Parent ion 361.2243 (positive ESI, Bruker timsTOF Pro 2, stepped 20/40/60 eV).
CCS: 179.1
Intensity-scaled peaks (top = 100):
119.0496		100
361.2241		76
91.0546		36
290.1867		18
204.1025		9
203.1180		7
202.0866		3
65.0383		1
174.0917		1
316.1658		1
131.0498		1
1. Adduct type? [M+H]+
2. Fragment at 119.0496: C8H7O+
3. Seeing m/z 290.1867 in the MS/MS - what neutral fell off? C3H5NO
4. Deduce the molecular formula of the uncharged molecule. C19H28N4O3
5. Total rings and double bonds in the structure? 8
6. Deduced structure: CCNC(=O)N1CCN(C(=O)c2cccc(CN3CCOCC3)c2)CC1
